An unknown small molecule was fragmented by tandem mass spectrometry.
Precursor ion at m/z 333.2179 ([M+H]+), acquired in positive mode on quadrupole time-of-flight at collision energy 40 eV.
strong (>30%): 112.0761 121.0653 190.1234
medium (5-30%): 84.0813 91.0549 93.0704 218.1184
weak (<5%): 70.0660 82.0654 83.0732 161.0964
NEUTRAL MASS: 332.2100
FRAGMENTS: 190.1234 C12H16NO+, 121.0653 C8H9O+, 112.0761 C6H10NO+
FORMULA: C19H28N2O3
SMILES: C(Oc1ccccc1CNCC1(O)CCCC1)C(=O)N1CCCC1
